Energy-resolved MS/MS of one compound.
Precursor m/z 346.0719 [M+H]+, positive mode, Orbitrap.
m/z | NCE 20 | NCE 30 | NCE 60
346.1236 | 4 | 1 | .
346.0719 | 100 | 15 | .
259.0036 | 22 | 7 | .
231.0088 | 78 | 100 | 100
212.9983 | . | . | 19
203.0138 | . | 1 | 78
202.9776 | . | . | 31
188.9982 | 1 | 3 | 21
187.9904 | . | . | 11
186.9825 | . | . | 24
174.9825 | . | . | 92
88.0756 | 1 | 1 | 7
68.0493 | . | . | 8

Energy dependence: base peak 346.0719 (C14H18Cl2N3O3+) at low CE -> 231.0088 (C9H9Cl2N2O+) at high CE.
{"fragments": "259.0036 C10H9Cl2N2O2+; 231.0088 C9H9Cl2N2O+; 212.9983 C9H7Cl2N2+; 203.0138 C8H9Cl2N2+; 202.9776 C7H5Cl2N2O+; 188.9982 C7H7Cl2N2+; 186.9825 C7H5Cl2N2+; 174.9825 C6H5Cl2N2+", "formula": "C14H17Cl2N3O3", "smiles": "O=C(C1CN(c2ncc(Cl)cc2Cl)CCO1)N1CCOCC1"}
